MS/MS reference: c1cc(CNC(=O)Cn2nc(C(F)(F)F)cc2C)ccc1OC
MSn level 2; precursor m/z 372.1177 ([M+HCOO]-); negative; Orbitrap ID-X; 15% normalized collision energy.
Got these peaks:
strong (>30%): 44.998 326.112 [C15H15F3N3O2-]
medium (5-30%): 304.022
